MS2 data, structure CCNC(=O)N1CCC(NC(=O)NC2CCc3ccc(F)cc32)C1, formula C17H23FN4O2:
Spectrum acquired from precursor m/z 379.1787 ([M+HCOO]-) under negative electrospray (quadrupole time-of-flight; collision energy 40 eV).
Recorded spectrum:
SMALL PEAKS [<5%]: m/z 176.0487	176.0513 [C10H7FNO-]	133.0445 [C9H6F-]
MID-SIZE PEAKS [5-30%]: m/z 148.0559 [C9H7FN-]	150.0696	150.0744 [C9H9FN-]	263.1445	133.0490
BIG PEAKS [>30%]: m/z 262.1362 [C14H17FN3O-]	111.0563 [C5H7N2O-]
